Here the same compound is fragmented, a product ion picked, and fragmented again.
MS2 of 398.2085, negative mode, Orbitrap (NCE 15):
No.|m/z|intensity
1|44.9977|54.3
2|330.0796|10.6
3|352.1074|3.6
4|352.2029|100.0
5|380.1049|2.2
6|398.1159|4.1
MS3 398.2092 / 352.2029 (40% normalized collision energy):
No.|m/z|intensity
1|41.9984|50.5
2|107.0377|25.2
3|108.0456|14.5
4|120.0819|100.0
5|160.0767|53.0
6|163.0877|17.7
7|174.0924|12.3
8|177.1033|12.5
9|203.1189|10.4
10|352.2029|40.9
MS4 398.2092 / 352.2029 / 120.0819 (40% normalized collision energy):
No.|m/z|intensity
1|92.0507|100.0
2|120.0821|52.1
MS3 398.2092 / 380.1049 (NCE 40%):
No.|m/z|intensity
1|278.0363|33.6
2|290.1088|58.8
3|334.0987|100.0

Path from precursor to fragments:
C22H28N3O4-, minus CH2O2 gives C21H26N3O2-, minus C13H16N2O2 gives C8H10N-
Q: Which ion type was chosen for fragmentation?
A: [M+HCOO]-
Q: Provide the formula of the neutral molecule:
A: C21H27N3O2
Q: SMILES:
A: COc1ccccc1N1CCC(CNC(=O)c2cc3c([nH]2)CCCC3)C1
